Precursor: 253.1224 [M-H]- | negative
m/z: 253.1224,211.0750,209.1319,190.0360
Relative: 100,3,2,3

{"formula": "C17H18O2", "precursor_ion": "C17H17O2-", "np_class": "Shikimates and Phenylpropanoids; Stilbenoids", "smiles": "CC(C)c1c(O)cc(C=Cc2ccccc2)cc1O", "name": "Benvitimod", "instrument": "Orbitrap ID-X", "collision_energy": "NCE 20%"}
